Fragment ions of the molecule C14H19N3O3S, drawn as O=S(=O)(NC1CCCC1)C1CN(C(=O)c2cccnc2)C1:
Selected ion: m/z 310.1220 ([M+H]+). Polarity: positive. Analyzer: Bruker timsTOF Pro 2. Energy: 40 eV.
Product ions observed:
[
(78.034,0.15) = C5H4N+
(79.042,0.46) = C5H5N+
(80.049,0.13) = C5H6N+
(106.029,0.44) = C6H4NO+
(107.061,0.13) = C6H7N2+
(108.045,0.64) = C6H6NO+
(135.056,1.00) = C7H7N2O+
(147.056,0.67) = C8H7N2O+
(149.071,0.12) = C8H9N2O+
(161.072,0.23) = C9H9N2O+
(242.060,0.25) = C9H12N3O3S+
(310.123,0.21) = C14H20N3O3S+
]
CCS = 179.0
